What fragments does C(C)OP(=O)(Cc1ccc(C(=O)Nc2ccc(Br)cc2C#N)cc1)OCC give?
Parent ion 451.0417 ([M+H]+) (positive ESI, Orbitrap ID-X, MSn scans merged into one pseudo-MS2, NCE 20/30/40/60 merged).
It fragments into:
- MEDIUM, 5 to 30%: 394.9803 [C15H13BrN2O4P+]
- STRONG, over 30%: 199.0153,91.0539 [C7H7+],173.0362,118.0410,181.0048,107.0488 [C7H7O+],90.0461
